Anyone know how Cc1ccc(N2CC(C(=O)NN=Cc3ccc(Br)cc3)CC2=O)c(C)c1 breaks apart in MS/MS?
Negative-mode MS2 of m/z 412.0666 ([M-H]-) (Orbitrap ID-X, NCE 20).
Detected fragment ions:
78.9182,3|98.0238,10|196.9704,11|202.0858,7|214.0857,8|278.9753,100|412.0642,21
